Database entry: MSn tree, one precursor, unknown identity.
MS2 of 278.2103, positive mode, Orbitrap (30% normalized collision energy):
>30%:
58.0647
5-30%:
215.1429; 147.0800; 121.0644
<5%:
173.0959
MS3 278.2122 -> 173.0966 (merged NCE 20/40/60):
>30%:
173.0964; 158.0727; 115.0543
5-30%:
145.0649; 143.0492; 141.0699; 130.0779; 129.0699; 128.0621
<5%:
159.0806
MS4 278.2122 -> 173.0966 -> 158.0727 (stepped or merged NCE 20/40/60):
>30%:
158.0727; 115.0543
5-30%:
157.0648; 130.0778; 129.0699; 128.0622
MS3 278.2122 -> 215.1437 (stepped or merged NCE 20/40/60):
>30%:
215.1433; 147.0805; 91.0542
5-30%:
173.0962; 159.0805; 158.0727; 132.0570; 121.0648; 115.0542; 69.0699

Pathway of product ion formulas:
C17H28NO2+ -(C5H15NO)-> C12H13O+ -(CH3)-> C11H10O+
C17H28NO2+ -(C2H9NO)-> C15H19O+
{"adduct": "[M+H]+", "formula": "C17H27NO2", "smiles": "COc1ccc(C(CN(C)C)C2(O)CCCCC2)cc1", "name": "venlafaxine"}
